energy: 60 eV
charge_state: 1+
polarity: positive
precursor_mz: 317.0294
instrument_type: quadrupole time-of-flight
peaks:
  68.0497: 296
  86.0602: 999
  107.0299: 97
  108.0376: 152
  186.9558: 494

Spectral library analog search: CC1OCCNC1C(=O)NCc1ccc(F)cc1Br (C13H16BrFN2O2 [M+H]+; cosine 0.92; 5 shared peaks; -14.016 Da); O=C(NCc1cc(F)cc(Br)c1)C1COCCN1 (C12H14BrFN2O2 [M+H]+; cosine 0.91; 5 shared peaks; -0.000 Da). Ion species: [M+H]+. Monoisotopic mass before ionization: 316.0223. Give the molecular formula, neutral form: C12H14BrFN2O2. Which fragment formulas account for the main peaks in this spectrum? 186.9558 C7H5BrF+, 108.0376 C7H5F+, 107.0299 C7H4F+, 86.0602 C4H8NO+, 68.0497 C4H6N+. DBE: 6. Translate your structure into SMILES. O=C(NCc1cc(F)ccc1Br)C1CC(O)CN1. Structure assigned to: N-[(2-bromo-5-fluorophenyl)methyl]-4-hydroxypyrrolidine-2-carboxamide.
